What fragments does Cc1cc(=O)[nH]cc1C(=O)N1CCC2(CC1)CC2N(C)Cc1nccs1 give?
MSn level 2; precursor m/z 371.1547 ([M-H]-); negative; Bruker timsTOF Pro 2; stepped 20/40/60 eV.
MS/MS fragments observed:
107.0381 (rel. int. 9)
108.0456 (rel. int. 4) [C6H6NO-]
163.0510 (rel. int. 4) [C8H7N2O2-]
217.0984 (rel. int. 5) [C12H13N2O2-]
231.1145 (rel. int. 57) [C13H15N2O2-]
258.1250 (rel. int. 4) [C14H16N3O2-]
272.1416 (rel. int. 13) [C15H18N3O2-]
371.1555 (rel. int. 100) [C19H23N4O2S-]
Ion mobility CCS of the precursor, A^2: 202.1
